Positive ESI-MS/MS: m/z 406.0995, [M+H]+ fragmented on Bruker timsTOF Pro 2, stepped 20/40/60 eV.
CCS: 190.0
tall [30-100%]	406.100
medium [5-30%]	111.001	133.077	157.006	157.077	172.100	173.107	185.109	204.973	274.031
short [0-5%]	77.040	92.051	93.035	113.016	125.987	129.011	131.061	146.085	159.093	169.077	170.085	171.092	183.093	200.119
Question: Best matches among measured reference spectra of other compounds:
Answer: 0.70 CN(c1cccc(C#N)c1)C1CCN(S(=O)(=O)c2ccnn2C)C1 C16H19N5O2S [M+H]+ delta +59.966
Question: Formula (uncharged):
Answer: C19H20ClN3O3S
Question: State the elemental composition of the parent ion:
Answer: C19H21ClN3O3S+
Question: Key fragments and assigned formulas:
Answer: 204.973 C7H6ClO3S+; 173.107 C11H13N2+; 172.100 C11H12N2+; 171.092 C11H11N2+; 77.040 C6H5+
Question: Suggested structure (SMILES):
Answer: COc1cc(Cl)ccc1S(=O)(=O)N1CCCC1c1nc2ccccc2n1C
